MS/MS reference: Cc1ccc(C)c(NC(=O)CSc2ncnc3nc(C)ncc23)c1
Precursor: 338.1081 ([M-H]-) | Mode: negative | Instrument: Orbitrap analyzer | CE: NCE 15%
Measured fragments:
```text
(338.1071 137) = C17H16N5OS-
(264.1241 999)
(191.0387 115) = C8H7N4S-
(177.0231 299) = C7H5N4S-
(161.0460 166)
```
